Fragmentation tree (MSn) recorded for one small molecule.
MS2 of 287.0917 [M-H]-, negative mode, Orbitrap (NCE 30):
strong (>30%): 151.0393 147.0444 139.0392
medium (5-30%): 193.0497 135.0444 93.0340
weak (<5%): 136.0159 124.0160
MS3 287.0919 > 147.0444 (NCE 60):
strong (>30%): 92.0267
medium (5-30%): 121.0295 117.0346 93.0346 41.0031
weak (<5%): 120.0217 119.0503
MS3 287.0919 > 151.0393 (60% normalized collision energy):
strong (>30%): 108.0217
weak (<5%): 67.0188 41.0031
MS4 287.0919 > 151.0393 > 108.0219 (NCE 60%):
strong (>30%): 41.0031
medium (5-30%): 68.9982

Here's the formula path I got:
C16H15O5- -(C7H8O3)-> C9H7O2-
C16H15O5- -(C8H8O2)-> C8H7O3- -(C2H3O)-> C6H4O2-
formula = C16H16O5
class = Phenylpropanoids and polyketides / Linear 1,3-diarylpropanoids
smiles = c1(OC)cc(O)cc(O)c1CCC(=O)c1ccc(O)cc1
name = Loureirin D
reported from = Dracaena cochinchinensis
